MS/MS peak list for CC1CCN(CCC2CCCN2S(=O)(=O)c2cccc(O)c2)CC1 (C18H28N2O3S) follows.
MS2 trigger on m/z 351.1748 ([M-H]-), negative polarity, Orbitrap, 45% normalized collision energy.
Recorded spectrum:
strong (>30%): 92.026 [C6H4O-] 155.988 [C6H4O3S-] 351.173 [C18H27N2O3S-] 108.021
medium (5-30%): 109.029 95.013 82.006 64.970 [HO2S-]
weak (<5%): 156.996 [C6H5O3S-] 63.962 [O2S-] 79.957 [O3S-] 41.003 93.034 [C6H5O-]
